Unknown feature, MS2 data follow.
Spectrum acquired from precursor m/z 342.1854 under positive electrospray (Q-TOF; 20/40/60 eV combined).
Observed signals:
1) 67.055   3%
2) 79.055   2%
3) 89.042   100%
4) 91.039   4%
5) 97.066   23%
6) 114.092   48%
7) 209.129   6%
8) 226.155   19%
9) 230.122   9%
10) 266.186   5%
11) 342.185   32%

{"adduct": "[M+H]+", "formula": "C16H27N3O3S", "smiles": "CCC(SC)C(=O)NC(c1nc(C(C)C)no1)C1CCOCC1"}
